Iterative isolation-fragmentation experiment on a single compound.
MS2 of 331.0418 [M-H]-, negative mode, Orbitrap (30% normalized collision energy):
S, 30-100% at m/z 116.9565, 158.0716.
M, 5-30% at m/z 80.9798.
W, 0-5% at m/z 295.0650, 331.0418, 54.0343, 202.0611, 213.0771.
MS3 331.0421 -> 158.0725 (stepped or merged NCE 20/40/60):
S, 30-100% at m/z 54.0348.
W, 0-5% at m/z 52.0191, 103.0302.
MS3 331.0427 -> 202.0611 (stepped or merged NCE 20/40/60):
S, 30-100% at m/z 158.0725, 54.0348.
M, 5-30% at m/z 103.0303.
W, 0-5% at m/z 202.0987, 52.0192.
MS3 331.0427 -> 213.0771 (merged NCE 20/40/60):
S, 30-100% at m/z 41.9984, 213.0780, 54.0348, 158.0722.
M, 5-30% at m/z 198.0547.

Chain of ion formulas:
C15H12ClN4OS- -(C6H4ClNOS)-> C9H8N3-
C15H12ClN4OS- -(C4H3ClS)-> C11H9N4O-
Formula	C15H13ClN4OS
Smiles	Cn1nc(-c2ccncc2)cc1CNC(=O)c1ccc(Cl)s1
